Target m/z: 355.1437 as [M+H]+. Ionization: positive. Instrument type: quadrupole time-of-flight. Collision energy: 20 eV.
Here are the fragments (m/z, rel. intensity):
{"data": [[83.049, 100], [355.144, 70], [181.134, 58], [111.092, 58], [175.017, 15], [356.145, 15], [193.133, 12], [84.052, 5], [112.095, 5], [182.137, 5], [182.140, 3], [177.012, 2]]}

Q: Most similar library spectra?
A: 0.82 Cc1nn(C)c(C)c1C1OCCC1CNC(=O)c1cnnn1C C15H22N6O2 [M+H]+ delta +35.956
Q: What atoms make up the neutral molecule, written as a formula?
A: C15H22N4O4S
Q: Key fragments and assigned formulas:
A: 193.133 C11H17N2O+; 181.134 C10H17N2O+; 175.017 C5H7N2O3S+; 111.092 C6H11N2+; 83.049 C5H7O+
Q: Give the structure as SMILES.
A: Cc1nn(C)c(C)c1C1OCCC1CNS(=O)(=O)Cc1ccon1
Q: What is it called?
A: 1-(1,2-oxazol-3-yl)-N-{[(2S,3R)-2-(1,3,5-trimethyl-1H-pyrazol-4-yl)oxolan-3-yl]methyl}methanesulfonamide
